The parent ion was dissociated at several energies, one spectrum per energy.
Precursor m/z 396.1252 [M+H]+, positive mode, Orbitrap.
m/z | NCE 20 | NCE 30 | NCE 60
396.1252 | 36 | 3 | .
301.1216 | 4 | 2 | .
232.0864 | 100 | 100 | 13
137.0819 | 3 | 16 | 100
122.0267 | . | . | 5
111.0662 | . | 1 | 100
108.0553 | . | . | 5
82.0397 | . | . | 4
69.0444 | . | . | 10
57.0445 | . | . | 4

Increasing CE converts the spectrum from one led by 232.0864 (C7H14N5O2S+) to one led by 111.0662 (C4H7N4+).
Exercise: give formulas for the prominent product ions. 232.0864 C7H14N5O2S+, 137.0819 C6H9N4+, 111.0662 C4H7N4+. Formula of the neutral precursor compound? C17H22ClN5O2S. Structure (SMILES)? CC(NS(C)(=O)=O)c1nnc(N2CC=C(c3cccc(Cl)c3)CC2)n1C.
